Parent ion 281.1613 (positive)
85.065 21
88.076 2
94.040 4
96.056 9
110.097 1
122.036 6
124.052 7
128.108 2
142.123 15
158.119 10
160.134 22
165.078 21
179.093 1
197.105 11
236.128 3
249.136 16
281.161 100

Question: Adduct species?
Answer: [M+H]+
Question: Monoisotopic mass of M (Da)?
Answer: 280.1535
Question: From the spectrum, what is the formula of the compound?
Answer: C13H20N4O3
Question: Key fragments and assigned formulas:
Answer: 249.136 C12H17N4O2+, 197.105 C8H13N4O2+, 165.078 C7H9N4O+, 160.134 C8H18NO2+, 158.119 C8H16NO2+, 142.123 C8H16NO+, 96.056 C4H6N3+, 85.065 C5H9O+
Question: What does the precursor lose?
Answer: CH4O (methanol) to 249.136
Question: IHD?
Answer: 6
Question: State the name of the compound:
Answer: 3-amino-N-(2-methoxyethyl)-N-(2-methyloxolan-3-yl)pyrazine-2-carboxamide
Question: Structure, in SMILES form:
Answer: COCCN(C(=O)c1nccnc1N)C1CCOC1C
Question: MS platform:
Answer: Bruker timsTOF Pro 2
Question: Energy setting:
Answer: 20 eV
Question: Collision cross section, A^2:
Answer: 164.2
